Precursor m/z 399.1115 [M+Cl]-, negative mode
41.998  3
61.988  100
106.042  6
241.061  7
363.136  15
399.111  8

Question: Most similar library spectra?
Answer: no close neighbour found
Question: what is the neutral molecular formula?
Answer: C21H20N2O4
Question: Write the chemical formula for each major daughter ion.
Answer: 363.136 C21H19N2O4-, 241.061 C13H9N2O3-, 41.998 CNO-
Question: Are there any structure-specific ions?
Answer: 41.998 = cyanate
Question: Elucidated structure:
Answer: COc1ccc(CC(=O)Nc2cccc(C(=O)NCc3ccco3)c2)cc1
Question: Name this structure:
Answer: N-(2-furylmethyl)-3-{[(4-methoxyphenyl)acetyl]amino}benzamide
Question: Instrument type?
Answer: Orbitrap ID-X, MSn scans merged into one pseudo-MS2
Question: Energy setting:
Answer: stepped or merged NCE 15/20/40/60
